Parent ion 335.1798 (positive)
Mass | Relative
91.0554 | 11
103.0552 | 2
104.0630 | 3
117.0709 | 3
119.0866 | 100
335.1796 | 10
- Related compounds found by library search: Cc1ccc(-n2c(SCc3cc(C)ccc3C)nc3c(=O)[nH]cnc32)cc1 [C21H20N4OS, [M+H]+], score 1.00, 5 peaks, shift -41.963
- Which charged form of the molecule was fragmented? [M+H]+
- Exact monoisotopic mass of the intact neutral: 334.1715
- What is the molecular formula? C18H26N2O2S
- Elucidated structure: CC(=O)N1CCC(NC(=O)CSCc2cc(C)cc(C)c2)CC1
- MS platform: Bruker timsTOF Pro 2
- Energy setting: 20/40/60 eV combined
- Collision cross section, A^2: 177.0
